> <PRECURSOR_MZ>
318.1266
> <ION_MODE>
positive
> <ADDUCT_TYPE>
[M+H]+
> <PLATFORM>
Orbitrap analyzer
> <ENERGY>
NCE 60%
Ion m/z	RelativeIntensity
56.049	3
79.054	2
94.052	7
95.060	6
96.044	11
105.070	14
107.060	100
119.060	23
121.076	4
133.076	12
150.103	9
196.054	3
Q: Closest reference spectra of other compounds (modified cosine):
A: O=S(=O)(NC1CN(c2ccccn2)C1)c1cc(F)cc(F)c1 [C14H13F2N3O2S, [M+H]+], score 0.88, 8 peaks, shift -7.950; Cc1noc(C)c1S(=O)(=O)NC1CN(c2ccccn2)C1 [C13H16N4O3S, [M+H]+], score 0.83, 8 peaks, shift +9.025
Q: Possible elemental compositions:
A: C8H23N5O4S2 (+0.6 ppm), C16H19N3O2S (-1.5 ppm), C10H25Cl2N5S (-4.6 ppm), C8H18ClF2N7O2 (+4.6 ppm); 24 CHNOPSFCl formulas within 5 ppm
Q: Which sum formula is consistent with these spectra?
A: C16H19N3O2S
Q: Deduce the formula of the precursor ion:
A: C16H20N3O2S+
Q: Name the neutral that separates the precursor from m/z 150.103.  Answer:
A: C8H8O2S
Q: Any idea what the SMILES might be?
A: O=S(=O)(CCc1ccccc1)NC1CN(c2ccccn2)C1
